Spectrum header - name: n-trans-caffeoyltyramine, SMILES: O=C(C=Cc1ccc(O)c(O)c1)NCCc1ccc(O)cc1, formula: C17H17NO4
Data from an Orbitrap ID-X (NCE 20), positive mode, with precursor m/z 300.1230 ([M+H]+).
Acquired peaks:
163.039 100 C9H7O3+
300.123 28 C17H18NO4+
121.065 20 C8H9O+
138.091 6 C8H12NO+
